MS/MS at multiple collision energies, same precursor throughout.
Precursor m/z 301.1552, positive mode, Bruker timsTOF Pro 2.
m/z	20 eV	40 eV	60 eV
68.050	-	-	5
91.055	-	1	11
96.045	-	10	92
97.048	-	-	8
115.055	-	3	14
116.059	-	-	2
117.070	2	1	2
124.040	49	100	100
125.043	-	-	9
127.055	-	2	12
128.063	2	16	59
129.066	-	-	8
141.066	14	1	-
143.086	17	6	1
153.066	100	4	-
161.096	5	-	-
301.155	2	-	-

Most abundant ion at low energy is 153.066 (C7H9N2O2+); at high energy it is 124.040 (C6H6NO2+).
Question: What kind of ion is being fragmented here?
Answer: [M+H]+
Question: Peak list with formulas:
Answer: 153.066 C7H9N2O2+; 143.086 C11H11+; 141.066 C6H9N2O2+; 128.063 C10H8+; 127.055 C10H7+; 124.040 C6H6NO2+; 115.055 C9H7+; 96.045 C5H6NO+
Question: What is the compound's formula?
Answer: C17H20N2O3
Question: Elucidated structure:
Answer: CCc1nc(C(=O)NCC2CCOC2c2ccccc2)co1
Question: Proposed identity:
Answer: 2-ethyl-N-{[(2S,3R)-2-phenyloxolan-3-yl]methyl}-1,3-oxazole-4-carboxamide
